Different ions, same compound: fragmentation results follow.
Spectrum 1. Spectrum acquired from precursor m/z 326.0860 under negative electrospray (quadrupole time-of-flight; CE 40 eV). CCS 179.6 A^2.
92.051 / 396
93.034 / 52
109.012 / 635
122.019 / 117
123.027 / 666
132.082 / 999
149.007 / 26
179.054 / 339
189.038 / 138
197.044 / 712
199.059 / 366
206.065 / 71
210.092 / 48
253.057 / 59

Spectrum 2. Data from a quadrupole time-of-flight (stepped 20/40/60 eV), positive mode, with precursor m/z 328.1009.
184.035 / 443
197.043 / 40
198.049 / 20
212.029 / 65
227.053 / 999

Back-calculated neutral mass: 327.0933 from 326.0860 as [M-H]-, 327.0936 from 328.1009 as [M+H]+.
1. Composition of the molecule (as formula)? C18H17NO3S
2. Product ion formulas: from the [M-H]- precursor, 199.059 C13H11S-; 197.044 C13H9S-; 132.082 C9H10N-; 123.027 C7H7S-; 109.012 C6H5S-
3. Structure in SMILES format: Cc1ccc(C(=O)N2CC(C(=O)O)C2)c(Sc2ccccc2)c1
